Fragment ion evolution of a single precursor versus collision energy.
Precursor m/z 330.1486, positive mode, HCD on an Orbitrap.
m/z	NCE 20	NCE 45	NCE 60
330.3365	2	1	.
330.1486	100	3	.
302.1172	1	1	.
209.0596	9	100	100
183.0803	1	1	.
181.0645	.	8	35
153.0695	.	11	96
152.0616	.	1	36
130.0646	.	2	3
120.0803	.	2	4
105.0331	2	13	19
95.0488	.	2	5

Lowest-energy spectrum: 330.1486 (C22H20NO2+) on top. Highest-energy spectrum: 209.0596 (C14H9O2+) on top.
Adduct	[M+H]+
Fragments	209.0596 C14H9O2+; 181.0645 C13H9O+; 153.0695 C12H9+; 152.0616 C12H8+; 105.0331 C7H5O+
Formula	C22H19NO2
Smiles	CCc1ccccc1NC(=O)c1ccc(C(=O)c2ccccc2)cc1
Name	4-benzoyl-N-(2-ethylphenyl)benzamide
